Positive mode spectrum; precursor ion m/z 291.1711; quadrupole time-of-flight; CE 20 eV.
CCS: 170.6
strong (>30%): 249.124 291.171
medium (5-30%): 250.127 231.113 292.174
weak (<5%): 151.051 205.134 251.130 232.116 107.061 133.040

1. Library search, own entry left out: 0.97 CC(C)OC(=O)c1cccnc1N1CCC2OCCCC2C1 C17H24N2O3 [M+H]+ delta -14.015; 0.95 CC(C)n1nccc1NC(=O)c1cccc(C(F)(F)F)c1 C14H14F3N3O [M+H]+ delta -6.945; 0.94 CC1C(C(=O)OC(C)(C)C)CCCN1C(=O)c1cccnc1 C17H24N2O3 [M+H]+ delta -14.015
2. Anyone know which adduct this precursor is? [M+H]+
3. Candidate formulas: C9H22N8OS (+0.3 ppm), C16H22N2O3 (+2.7 ppm), C11H22F4N2O2 (+7.2 ppm), C16H25ClF2 (+8.7 ppm), C11H20F2N6O (-9.8 ppm); 15 CHNOPSFCl formulas within 10 ppm
4. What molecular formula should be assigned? C16H22N2O3
5. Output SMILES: CC(C)OC(=O)c1cccnc1N1CCC2(CCOC2)C1
